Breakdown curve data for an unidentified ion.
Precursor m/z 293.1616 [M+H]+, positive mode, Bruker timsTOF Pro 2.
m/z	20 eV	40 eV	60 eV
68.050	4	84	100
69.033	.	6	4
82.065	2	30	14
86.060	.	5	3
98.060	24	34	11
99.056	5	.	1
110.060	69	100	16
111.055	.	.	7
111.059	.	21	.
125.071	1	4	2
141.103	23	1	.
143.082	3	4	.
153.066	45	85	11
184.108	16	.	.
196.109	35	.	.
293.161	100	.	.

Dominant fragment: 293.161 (C14H21N4O3+) at low energy, 68.050 (C4H6N+) at high energy.
fragments: 196.109 C9H14N3O2+, 184.108 C8H14N3O2+, 153.066 C7H9N2O2+, 141.103 C7H13N2O+, 110.060 C6H8NO+, 98.060 C5H8NO+, 82.065 C5H8N+, 68.050 C4H6N+
formula: C14H20N4O3
name: 1,3-bis[(3,5-dimethyl-1,2-oxazol-4-yl)methyl]-3-methylurea
smiles: Cc1noc(C)c1CNC(=O)N(C)Cc1c(C)noc1C
